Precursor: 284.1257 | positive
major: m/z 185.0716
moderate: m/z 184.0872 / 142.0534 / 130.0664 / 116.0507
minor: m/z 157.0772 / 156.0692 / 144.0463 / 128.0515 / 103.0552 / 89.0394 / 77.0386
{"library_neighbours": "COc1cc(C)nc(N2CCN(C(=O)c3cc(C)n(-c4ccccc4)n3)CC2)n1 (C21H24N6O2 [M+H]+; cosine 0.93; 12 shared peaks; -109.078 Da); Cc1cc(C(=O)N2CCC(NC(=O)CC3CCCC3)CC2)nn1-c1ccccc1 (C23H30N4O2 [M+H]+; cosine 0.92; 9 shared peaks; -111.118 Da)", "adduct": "[M+H]+", "neutral_mass": "283.1182", "candidate_formulas": "C13H13N7O (+0.9 ppm), C8H13F4N7 (+5.5 ppm), C9H21N3O5S (-6.2 ppm); 26 CHNOPSFCl formulas within 10 ppm", "formula": "C13H13N7O", "precursor_ion": "C13H14N7O+", "fragments": "185.0716 C11H9N2O+, 184.0872 C11H10N3+, 142.0534 C9H6N2+", "rdbe": "11", "groups": "amide, benzene ring, pyrazole", "smiles": "C(NC(=O)c1cc(C)n(-c2ccccc2)n1)c1nnn[nH]1", "instrument": "Bruker timsTOF Pro 2", "collision_energy": "40 eV", "ccs": "170.0"}
